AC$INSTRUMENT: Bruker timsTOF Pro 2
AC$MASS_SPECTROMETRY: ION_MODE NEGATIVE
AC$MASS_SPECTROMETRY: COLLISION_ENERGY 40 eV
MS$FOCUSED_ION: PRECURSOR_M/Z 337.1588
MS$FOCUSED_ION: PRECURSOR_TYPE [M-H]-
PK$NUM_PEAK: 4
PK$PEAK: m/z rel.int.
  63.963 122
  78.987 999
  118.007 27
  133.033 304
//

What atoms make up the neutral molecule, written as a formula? C17H26N2O3S. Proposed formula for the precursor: C17H25N2O3S-. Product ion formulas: 133.033 C5H9O2S-; 78.987 CH3O2S-; 63.963 O2S-. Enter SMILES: CC(NC(=O)NCC1(S(C)(=O)=O)CCC1)C(C)c1ccccc1.
